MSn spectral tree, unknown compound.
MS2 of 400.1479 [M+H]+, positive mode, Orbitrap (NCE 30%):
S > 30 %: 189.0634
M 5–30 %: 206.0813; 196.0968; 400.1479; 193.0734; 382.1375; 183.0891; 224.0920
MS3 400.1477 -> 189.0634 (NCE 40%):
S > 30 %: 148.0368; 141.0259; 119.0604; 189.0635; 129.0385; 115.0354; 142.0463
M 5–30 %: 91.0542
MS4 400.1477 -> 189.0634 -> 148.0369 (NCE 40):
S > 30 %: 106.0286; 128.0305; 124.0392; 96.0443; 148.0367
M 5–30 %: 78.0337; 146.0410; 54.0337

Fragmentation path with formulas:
C18H21F3N3O4+ -(C10H13NO4)-> C8H8F3N2+ -(C2H3N)-> C6H5F3N+
Elemental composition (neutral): C18H20F3N3O4
Deduced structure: COc1cc(NC(=O)Cn2nc(C(F)(F)F)c3c2CCC3)cc(OC)c1OC
